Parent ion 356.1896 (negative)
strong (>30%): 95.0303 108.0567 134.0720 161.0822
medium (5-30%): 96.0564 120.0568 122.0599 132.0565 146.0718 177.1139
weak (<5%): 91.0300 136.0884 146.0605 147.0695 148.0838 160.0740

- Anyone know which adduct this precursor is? [M-H]-
- Calculate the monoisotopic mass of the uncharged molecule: 357.1965
- Provide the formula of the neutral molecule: C19H24FN5O
- Annotate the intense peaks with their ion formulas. 134.0720 C7H8N3-; 108.0567 C5H6N3-; 95.0303 C6H4F-
- Canonical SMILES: CCc1ccc(F)cc1C(=O)N1CC2(CN(C)CC2c2nnc(C)[nH]2)C1
- So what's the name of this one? 2-(2-ethyl-5-fluorobenzoyl)-6-methyl-8-(5-methyl-4H-1,2,4-triazol-3-yl)-2,6-diazaspiro[3.4]octane
- Which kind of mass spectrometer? Bruker timsTOF Pro 2
- Which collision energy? 60 eV
- Collision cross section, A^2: 187.1
